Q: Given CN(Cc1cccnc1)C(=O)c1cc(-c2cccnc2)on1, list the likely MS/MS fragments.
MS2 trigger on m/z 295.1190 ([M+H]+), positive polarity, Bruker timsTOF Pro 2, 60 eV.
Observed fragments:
tall (above 30% of base peak): [79.042 [C5H5N+], 92.050 [C6H6N+], 93.058 [C6H7N+]]
medium (5-30%): [78.035 [C5H4N+], 80.050 [C5H6N+], 107.061 [C6H7N2+], 117.045 [C7H5N2+], 121.077 [C7H9N2+]]
